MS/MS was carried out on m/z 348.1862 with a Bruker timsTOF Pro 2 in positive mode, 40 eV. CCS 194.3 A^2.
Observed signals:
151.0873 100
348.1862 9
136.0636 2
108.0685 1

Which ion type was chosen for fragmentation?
[M+H]+
Give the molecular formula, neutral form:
C17H25N5OS
SMILES:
CC(C)c1cc(C(=O)Nc2nnc(CC3CCCCC3)s2)nn1C
Give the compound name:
N-[5-(cyclohexylmethyl)-1,3,4-thiadiazol-2-yl]-1-methyl-5-(propan-2-yl)-1H-pyrazole-3-carboxamide
